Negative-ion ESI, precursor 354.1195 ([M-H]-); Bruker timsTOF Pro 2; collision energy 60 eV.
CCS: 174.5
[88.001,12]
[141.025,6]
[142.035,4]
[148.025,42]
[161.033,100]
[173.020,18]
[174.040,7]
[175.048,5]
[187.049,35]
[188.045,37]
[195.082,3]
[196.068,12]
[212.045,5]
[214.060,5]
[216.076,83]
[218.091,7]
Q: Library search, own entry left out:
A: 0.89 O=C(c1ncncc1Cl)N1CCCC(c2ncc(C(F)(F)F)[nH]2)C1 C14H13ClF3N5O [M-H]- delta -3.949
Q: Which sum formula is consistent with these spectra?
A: C15H16F3N5O2
Q: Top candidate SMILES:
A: COc1ccc(C(=O)N2CCCC(c3ncc(C(F)(F)F)[nH]3)C2)nn1
